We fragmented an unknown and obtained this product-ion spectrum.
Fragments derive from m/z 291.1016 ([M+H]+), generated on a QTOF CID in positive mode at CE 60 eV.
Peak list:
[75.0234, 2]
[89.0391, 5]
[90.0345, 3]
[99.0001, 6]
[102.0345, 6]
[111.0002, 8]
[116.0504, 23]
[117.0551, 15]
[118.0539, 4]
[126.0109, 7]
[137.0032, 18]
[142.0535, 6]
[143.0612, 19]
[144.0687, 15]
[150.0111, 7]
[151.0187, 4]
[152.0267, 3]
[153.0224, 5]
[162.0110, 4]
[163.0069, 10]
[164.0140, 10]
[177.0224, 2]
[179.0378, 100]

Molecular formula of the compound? C14H15ClN4O. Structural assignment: C=C1CN(C(=O)NCc2nc3cccc(Cl)c3n2C)C1.
